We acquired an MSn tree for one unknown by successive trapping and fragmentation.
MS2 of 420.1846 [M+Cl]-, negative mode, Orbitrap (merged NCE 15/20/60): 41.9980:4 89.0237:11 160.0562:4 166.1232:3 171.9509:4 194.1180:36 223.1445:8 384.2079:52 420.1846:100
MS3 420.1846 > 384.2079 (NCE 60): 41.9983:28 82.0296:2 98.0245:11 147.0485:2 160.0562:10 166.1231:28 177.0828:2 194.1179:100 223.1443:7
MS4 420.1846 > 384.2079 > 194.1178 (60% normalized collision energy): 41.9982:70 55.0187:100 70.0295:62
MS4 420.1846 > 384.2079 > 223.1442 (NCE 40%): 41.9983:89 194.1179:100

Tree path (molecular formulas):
C22H28ClFN3O2- -(ClH)-> C22H27FN3O2- -(C11H11FN2)-> C11H16NO2-
C22H28ClFN3O2- -(ClH)-> C22H27FN3O2- -(C10H8FN)-> C12H19N2O2-
1. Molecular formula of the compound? C22H28FN3O2
2. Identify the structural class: Organoheterocyclic compounds > Indoles and derivatives > Indoles
3. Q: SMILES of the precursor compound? O=C(NC1CCCCCC1)C1CC(=O)N(CCc2c[nH]c3ccc(F)cc23)C1
